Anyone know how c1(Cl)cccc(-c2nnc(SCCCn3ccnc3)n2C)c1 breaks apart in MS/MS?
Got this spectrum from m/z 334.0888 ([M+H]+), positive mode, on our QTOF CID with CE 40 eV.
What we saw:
mz[109.077]=6 C6H9N2+
mz[113.017]=2 C4H5N2S+
mz[138.011]=43 C5H4N3S+
mz[141.049]=17 C6H9N2S+
mz[152.027]=5 C6H6N3S+
mz[165.022]=100
mz[224.005]=6 C9H7ClN3S+
mz[225.012]=8 C9H8ClN3S+
mz[226.013]=6
mz[238.021]=17 C10H9ClN3S+
mz[266.052]=54 C12H13ClN3S+
